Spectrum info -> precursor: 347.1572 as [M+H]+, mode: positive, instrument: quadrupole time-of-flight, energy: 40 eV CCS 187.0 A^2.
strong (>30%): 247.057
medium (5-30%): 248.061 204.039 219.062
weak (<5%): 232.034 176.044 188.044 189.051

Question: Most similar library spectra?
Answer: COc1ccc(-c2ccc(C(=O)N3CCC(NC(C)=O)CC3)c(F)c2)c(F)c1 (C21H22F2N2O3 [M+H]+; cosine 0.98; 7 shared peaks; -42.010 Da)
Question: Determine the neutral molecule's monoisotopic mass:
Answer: 346.1493
Question: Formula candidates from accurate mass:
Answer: C19H20F2N2O2 (+1.8 ppm), C16H24ClF5 (+3.6 ppm), C22H19FN2O (+5.1 ppm), C10H26N4O7S (-6.6 ppm), C16H24F2N2O2S (-7.9 ppm); 67 CHNOPSFCl formulas within 10 ppm
Question: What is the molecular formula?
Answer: C19H20F2N2O2
Question: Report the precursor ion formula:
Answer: C19H21F2N2O2+
Question: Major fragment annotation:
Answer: 247.057 C14H9F2O2+; 232.034 C13H6F2O2+; 219.062 C13H9F2O+; 204.039 C12H6F2O+
Question: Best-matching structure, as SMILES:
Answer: O(C)c1ccc(-c2ccc(C(=O)N3CCC(CN)C3)c(F)c2)c(F)c1
